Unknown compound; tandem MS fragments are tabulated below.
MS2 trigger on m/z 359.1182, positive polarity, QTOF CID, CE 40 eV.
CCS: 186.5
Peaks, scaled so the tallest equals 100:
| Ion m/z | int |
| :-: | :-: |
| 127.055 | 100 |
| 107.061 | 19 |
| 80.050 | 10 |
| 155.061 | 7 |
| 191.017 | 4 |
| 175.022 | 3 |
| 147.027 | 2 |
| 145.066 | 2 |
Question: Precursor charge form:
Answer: [M+H]+
Question: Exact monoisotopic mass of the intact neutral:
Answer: 358.1100
Question: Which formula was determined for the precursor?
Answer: C17H19N4O3S+
Question: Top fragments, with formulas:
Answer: 191.017 C10H7O2S+; 127.055 C10H7+; 107.061 C6H7N2+; 80.050 C5H6N+
Question: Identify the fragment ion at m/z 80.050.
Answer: C5H6N+
Question: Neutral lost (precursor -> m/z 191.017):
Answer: C7H12N4O
Question: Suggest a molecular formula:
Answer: C17H18N4O3S
Question: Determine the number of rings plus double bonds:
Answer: 11
Question: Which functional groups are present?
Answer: methoxy, sulfonamide, benzene ring, pyrrolidine
Question: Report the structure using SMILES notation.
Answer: COC1CN(S(=O)(=O)c2ccc3ccccc3c2)CC1c1c[nH]nn1
